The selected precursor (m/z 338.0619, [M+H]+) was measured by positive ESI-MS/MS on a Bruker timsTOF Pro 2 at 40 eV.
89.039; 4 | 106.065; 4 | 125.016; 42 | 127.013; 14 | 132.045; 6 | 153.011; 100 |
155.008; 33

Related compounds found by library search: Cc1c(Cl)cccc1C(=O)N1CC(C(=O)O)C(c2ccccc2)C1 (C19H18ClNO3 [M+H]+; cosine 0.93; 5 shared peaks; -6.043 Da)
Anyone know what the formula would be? C16H16ClNO3S
Note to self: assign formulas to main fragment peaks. 153.011 C8H6ClO+, 132.045 C8H6NO+, 125.016 C7H6Cl+, 106.065 C7H8N+, 89.039 C7H5+
Predicted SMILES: Cc1cc(C(=O)Nc2ccccc2CS(C)(=O)=O)ccc1Cl
